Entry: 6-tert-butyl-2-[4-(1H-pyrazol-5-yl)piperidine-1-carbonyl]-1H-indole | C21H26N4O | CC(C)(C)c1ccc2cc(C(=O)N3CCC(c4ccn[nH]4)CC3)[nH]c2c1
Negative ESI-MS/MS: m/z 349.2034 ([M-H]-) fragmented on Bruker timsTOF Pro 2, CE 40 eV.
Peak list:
349.2018=100 [C21H25N4O-] / 333.1735=15 [C20H21N4O-] / 229.0674=7 / 227.1184=22 [C14H15N2O-] / 215.1193=37 [C13H15N2O-] / 200.1106=3 / 172.1132=4 [C12H14N-] / 156.0830=6 [C11H10N-] / 150.1035=12 [C8H12N3-] / 148.0878=3 [C8H10N3-] / 121.0793=12 [C7H9N2-]
